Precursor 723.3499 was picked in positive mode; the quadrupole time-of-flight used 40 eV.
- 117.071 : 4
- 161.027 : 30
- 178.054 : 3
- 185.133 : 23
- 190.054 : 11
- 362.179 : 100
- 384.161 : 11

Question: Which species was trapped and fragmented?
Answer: [2M+H]+
Question: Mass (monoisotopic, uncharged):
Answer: 361.1712
Question: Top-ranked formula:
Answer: C20H27NO3S
Question: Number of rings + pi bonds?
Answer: 8
Question: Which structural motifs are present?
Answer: amide; sulfone; benzene ring
Question: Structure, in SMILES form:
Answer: O=C(C1CCS(=O)(=O)CC1)N1CC2(CCCCC2)C1c1ccccc1
